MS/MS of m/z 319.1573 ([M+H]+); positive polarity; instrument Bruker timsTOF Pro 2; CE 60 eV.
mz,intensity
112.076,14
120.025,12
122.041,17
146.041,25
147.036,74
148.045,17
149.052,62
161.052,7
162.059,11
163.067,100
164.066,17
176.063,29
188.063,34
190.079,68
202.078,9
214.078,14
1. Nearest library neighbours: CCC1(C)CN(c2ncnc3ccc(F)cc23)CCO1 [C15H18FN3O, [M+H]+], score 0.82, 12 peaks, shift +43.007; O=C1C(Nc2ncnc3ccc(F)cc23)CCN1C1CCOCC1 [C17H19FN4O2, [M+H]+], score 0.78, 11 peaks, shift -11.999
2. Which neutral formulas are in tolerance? C8H21ClF2N8O (+1.7 ppm), C16H19FN4O2 (+2.6 ppm), C15H24ClFN2O2 (-3.2 ppm), C16H22N4OS (-4.4 ppm), C13H25F3O3S (+7.5 ppm); 36 CHNOPSFCl formulas within 10 ppm
3. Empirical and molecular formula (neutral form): C16H19FN4O2
4. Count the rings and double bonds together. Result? 9
5. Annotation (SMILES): OCC12COCCN1CCN(c1ncnc3ccc(F)cc13)C2
